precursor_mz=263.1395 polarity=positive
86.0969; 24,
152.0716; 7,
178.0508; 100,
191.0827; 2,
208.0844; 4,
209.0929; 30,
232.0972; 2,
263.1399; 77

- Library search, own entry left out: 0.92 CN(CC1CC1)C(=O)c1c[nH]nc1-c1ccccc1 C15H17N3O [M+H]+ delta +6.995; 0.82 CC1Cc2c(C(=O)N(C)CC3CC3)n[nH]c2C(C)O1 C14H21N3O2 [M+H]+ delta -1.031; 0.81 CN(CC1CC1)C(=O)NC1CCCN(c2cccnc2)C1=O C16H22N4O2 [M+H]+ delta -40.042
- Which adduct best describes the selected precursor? [M+H]+
- What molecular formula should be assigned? C14H18N2O3
- Fragment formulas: 209.0929 C10H13N2O3+; 178.0508 C9H8NO3+; 86.0969 C5H12N+
- Groups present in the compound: amide; phenol; benzene ring
- Connectivity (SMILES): CC(=O)Nc1ccc(O)c(C(=O)N(C)CC2CC2)c1
- Which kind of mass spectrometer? Bruker timsTOF Pro 2
- CE: 20 eV
- CCS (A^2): 160.4
